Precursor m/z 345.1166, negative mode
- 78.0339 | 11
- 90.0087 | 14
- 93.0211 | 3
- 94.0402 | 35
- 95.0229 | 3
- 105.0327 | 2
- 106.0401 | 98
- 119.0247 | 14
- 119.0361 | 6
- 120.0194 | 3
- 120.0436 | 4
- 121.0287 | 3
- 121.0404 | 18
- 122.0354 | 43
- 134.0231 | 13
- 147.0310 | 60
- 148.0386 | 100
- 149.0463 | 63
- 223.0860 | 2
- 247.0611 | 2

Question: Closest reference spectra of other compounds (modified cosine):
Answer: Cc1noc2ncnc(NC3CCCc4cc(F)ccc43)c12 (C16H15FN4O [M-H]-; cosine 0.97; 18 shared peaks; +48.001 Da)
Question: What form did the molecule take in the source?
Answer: [M-H]-
Question: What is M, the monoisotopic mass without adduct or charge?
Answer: 346.1241
Question: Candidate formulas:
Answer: C17H16F2N4O2 (-0.7 ppm), C14H23ClN4O2S (+2.5 ppm), C20H15FN4O (+2.6 ppm), C16H20F2O6 (+3.1 ppm), C17H19FN4OS (-7.2 ppm); 80 CHNOPSFCl formulas within 10 ppm
Question: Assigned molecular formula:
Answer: C17H16F2N4O2
Question: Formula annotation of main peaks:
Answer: 149.0463 C6H5N4O-; 147.0310 C6H3N4O-; 106.0401 C5H4N3-
Question: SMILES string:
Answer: Cc1noc2ncnc(NC3CCCc4cc(OC(F)F)ccc43)c12
Question: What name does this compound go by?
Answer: N-[6-(difluoromethoxy)-1,2,3,4-tetrahydronaphthalen-1-yl]-3-methyl-[1,2]oxazolo[5,4-d]pyrimidin-4-amine
Question: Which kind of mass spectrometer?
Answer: Bruker timsTOF Pro 2
Question: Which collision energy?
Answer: 60 eV
Question: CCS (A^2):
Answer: 181.3
